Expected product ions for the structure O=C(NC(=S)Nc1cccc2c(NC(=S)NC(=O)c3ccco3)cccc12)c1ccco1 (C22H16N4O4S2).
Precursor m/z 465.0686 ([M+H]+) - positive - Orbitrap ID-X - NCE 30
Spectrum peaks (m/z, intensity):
{354.0357 0.06 <C17H12N3O2S2+>; 201.0475 0.19; 112.0388 1.00 <C5H6NO2+>; 95.0123 0.13 <C5H3O2+>}
